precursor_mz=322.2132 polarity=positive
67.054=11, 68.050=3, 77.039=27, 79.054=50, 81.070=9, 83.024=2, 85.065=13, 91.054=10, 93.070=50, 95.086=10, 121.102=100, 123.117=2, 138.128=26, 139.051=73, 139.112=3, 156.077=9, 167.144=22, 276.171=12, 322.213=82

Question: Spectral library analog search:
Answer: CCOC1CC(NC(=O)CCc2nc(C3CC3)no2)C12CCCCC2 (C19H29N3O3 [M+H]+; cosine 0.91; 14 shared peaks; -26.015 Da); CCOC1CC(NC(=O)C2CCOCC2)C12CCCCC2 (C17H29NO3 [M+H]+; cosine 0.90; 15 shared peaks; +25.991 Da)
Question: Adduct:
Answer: [M+H]+
Question: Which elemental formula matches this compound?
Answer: C17H27N3O3
Question: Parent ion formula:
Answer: C17H28N3O3+
Question: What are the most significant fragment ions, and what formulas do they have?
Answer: 167.144 C11H19O+, 139.051 C6H7N2O2+, 138.128 C9H16N+, 121.102 C9H13+, 93.070 C7H9+, 85.065 C5H9O+, 79.054 C6H7+, 77.039 C6H5+
Question: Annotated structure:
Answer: CCOC1CC(NC(=O)CCc2nc(C)no2)C12CCCCC2
Question: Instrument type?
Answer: Bruker timsTOF Pro 2
Question: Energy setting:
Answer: stepped 20/40/60 eV
Question: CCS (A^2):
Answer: 179.4
